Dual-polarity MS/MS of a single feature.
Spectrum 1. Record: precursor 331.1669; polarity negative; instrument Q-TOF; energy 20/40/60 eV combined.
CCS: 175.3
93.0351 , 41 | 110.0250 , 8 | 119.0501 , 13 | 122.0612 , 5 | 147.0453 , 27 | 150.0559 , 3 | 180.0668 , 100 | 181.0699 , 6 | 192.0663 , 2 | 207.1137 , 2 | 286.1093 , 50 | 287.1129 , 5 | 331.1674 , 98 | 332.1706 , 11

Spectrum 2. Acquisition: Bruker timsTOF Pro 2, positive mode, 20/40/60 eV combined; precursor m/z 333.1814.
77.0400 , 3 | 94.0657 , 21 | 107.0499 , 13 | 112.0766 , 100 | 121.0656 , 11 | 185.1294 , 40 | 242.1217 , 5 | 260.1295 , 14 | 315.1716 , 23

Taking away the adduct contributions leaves 332.1742 from 331.1669 as [M-H]-; 332.1741 from 333.1814 as [M+H]+.
FORMULA	C18H24N2O4
FRAGMENTS	from the [M+H]+ precursor, 315.1716 C18H23N2O3+, 260.1295 C15H18NO3+, 185.1294 C9H17N2O2+, 112.0766 C6H10NO+, 94.0657 C6H8N+
SMILES	CN(C)C(=O)C1CC2OCCC2N1C(=O)CCc1ccccc1O
